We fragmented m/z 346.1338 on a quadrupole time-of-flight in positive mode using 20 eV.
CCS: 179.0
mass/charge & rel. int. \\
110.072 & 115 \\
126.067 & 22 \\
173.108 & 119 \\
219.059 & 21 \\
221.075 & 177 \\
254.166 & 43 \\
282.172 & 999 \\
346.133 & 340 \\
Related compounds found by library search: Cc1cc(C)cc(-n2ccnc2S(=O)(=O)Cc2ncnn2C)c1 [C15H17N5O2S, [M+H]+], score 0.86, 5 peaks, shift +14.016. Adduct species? [M+H]+. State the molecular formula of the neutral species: C16H19N5O2S. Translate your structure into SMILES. Cc1ccc(C)c(-n2ccnc2S(=O)(=O)Cc2nnc(C)n2C)c1.
